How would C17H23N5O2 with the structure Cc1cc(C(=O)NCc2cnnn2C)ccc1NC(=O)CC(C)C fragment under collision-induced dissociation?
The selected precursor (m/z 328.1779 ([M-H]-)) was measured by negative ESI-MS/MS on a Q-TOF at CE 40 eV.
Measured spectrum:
328.178: 44 (C17H22N5O2-)
284.141: 58
245.129: 57 (C14H17N2O2-)
215.119: 121 (C13H15N2O-)
189.116: 999 (C10H13N4-)
175.051: 131 (C9H7N2O2-)
148.064: 43
132.045: 61 (C8H6NO-)
131.061: 95 (C8H7N2-)
106.066: 76 (C7H8N-)
105.059: 45 (C7H7N-)
83.062: 28
Collision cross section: 192.4
